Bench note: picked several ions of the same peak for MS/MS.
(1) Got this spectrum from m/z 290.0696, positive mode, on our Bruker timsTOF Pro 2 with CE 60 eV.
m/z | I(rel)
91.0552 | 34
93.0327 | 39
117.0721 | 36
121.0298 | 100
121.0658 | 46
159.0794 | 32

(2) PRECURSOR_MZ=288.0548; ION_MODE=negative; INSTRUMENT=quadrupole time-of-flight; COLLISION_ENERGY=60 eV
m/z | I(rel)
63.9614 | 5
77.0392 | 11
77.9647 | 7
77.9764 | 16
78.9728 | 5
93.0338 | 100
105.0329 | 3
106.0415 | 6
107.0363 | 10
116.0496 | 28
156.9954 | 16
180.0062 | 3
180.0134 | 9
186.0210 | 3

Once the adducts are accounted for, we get 289.0623 from 290.0696 as [M+H]+; 289.0621 from 288.0548 as [M-H]-.
FORMULA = C11H15NO6S
FRAGMENTS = from the [M+H]+ precursor, 93.0327 C6H5O+; 91.0552 C7H7+
SMILES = COCC(NS(=O)(=O)c1ccccc1OC)C(=O)O
NAME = 3-methoxy-2-(2-methoxybenzenesulfonamido)propanoic acid
